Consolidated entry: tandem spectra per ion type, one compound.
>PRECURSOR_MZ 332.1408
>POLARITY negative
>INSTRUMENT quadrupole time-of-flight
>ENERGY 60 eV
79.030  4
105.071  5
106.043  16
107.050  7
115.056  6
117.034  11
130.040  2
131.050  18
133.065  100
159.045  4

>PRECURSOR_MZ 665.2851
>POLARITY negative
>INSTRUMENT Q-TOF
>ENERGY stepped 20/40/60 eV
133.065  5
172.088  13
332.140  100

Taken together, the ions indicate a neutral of 333.1481 from 332.1408 as [M-H]-, 333.1462 from 665.2851 as [2M-H]-.
FORMULA: C20H19N3O2
FRAGMENTS: from the [M-H]- precursor, 133.065 C9H9O-; 131.050 C9H7O-; 117.034 C8H5O-; 107.050 C7H7O-; 106.043 C5H4N3-
SMILES: Cc1cnn(-c2ccccc2)c1NC(=O)C1CCOc2ccccc21
NAME: N-(4-methyl-1-phenyl-1H-pyrazol-5-yl)-3,4-dihydro-2H-1-benzopyran-4-carboxamide
